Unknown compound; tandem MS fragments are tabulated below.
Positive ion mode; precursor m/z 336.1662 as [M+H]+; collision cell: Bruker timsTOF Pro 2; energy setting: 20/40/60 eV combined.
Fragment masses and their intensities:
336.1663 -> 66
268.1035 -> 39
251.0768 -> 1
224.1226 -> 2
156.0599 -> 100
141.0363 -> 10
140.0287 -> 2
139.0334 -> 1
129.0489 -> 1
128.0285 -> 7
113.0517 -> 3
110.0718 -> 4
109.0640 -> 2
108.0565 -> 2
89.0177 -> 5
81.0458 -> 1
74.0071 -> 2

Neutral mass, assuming [M+H]+: 336.1662 - 1.0073 = 335.1589 Da.
Formula: C16H22FN5S, +2.8 ppm, RDBE 8 (one of 31 candidates at 10 ppm).
Fragment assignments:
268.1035 C11H15FN5S+, loss of C5H8
156.0599 C6H10N3S+, loss of C10H13FN2
141.0363 C5H7N3S+, loss of C11H16FN2
128.0285 C4H6N3S+, loss of C12H17FN2
113.0517 C5H6FN2+, loss of C11H17N3S
These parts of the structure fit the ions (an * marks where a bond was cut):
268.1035 *n1c(CCCNc2ncccc2F)nnc1SC
156.0599 *CCCc1nnc(SC)n1*
141.0363 *CCc1nnc(SC)n1*
128.0285 *Cc1nnc(SC)n1*
ID: c1(F)cccnc1NCCCc1nnc(SC)n1C1CCCC1  FORMULA: C16H22FN5S
